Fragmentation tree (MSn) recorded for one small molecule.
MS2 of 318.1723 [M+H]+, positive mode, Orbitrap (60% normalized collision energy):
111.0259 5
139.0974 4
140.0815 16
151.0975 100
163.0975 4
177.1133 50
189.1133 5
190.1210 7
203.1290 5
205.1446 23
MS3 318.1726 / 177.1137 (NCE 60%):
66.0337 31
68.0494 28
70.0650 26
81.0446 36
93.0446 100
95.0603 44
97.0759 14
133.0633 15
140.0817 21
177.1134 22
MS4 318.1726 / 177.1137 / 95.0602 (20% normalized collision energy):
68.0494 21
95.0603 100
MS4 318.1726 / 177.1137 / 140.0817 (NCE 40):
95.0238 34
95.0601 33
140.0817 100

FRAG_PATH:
C16H21FN5O+, minus C7H8FNO gives C9H13N4+
{"formula": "C16H20FN5O", "smiles": "n1cc(F)ccc1OCC1CCN(c2nccc(N(C)C)n2)C1"}
